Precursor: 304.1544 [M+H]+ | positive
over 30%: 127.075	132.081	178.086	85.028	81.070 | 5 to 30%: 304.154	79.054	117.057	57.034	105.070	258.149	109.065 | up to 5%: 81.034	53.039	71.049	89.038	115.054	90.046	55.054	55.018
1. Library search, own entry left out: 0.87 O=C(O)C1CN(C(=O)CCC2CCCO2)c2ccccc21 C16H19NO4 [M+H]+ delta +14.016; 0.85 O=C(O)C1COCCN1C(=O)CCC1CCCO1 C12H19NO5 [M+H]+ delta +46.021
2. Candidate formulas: C17H21NO4 (+0.2 ppm), C12H22ClN5O2 (+3.0 ppm), C18H17N5 (-4.2 ppm); 13 CHNOPSFCl formulas within 5 ppm
3. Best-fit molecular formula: C17H21NO4
4. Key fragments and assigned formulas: 178.086 C10H12NO2+; 132.081 C9H10N+; 127.075 C7H11O2+
5. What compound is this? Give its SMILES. O=C(O)C1c2ccccc2CCN1C(=O)CCC1CCCO1
6. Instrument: Orbitrap ID-X, MSn scans merged into one pseudo-MS2
7. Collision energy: NCE 20/30/40/60 merged
